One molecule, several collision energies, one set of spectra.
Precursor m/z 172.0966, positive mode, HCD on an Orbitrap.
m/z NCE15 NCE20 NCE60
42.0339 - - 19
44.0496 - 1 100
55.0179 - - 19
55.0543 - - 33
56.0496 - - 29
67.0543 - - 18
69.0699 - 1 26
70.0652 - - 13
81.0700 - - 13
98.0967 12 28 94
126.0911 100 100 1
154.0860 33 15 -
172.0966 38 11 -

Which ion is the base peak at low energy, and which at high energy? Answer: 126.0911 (C7H12NO+) and 44.0496 (C2H6N+), respectively.
Ion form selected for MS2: [M+H]+
Fragmentation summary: 154.0860 C8H12NO2+, 126.0911 C7H12NO+, 98.0967 C6H12N+, 81.0700 C6H9+, 70.0652 C4H8N+, 69.0699 C5H9+, 67.0543 C5H7+, 56.0496 C3H6N+
What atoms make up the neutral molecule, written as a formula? C8H13NO3
What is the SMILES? O=C(O)CN1CCCCCC1=O
